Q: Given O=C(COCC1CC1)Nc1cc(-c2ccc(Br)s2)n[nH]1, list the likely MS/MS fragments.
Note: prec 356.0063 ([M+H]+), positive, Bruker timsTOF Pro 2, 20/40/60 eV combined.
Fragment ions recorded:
m/e|Intensity
165.037|283
177.036|384
243.955|316
253.938|230
255.954|335
283.950|549
301.960|1000
356.007|897
Collision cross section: 180.0
